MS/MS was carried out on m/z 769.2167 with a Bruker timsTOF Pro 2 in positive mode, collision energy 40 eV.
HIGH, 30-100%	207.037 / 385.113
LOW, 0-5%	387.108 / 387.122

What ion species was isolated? [2M+H]+
Q: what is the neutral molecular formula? C19H14F2N4O3
